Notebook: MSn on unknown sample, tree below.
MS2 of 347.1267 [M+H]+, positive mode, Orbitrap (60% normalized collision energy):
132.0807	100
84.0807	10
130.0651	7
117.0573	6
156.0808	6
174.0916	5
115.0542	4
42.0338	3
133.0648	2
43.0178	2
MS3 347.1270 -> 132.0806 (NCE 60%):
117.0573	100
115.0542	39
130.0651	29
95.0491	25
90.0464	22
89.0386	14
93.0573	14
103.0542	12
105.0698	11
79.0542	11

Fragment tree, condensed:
C17H20ClN4O2+ -(C8H10ClN3O2)-> C9H10N+
1. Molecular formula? C17H19ClN4O2
2. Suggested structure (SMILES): N(C(=O)CCn1cc(Cl)cn1)C1CCN(C(C)=O)c2ccccc21
